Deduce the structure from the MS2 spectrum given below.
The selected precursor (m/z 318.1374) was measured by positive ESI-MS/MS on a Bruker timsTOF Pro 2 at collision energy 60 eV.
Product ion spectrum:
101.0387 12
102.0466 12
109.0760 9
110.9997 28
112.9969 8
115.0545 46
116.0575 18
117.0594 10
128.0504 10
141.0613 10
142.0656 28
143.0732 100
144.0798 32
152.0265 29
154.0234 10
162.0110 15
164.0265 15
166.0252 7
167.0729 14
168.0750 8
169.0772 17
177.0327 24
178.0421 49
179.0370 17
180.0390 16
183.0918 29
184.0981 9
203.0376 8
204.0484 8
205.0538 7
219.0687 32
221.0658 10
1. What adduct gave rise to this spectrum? [M+H]+
2. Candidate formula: C17H20ClN3O
3. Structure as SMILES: C=C(C)CNC(=O)Cc1c(C)nn(-c2ccc(Cl)cc2)c1C
